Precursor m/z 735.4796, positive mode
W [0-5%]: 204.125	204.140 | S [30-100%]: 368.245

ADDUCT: [2M+H]+
FORMULA: C21H29N5O
SMILES: O=C(C1CCCC2CCCCC21)N1CCC(Nc2ccc3nccn3n2)C1
INSTRUMENT: Bruker timsTOF Pro 2
COLLISION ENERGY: stepped 20/40/60 eV
CCS: 275.4
